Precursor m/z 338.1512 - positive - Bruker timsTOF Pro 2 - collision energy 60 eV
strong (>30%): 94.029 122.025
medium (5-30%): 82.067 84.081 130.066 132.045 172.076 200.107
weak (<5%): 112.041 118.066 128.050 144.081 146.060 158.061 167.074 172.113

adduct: [M+H]+
neutral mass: 337.1426
precursor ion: C19H20N3O3+
fragments: 172.076 C11H10NO+, 132.045 C8H6NO+, 122.025 C6H4NO2+, 94.029 C5H4NO+, 82.067 C5H8N+
diagnostic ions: 84.081 = tetrahydropyridinium (piperidine type)
formula: C19H19N3O3
rdbe: 12
groups: amide; lactam; phenol; benzene ring; pyridine; piperidine
smiles: O=C1Nc2ccccc2C1C1CCN(C(=O)c2cccnc2O)CC1
